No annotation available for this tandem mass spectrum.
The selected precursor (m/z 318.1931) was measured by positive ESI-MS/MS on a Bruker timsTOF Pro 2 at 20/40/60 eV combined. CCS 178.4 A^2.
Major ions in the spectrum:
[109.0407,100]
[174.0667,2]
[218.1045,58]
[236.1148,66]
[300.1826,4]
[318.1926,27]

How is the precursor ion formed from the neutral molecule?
[M+H]+
Precursor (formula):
C16H24N5O2+
Molecular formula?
C16H23N5O2
Tentative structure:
C(=O)(Nc1c(C)n(C)n(C2CCCCC2)c1=O)c1ccn(C)n1
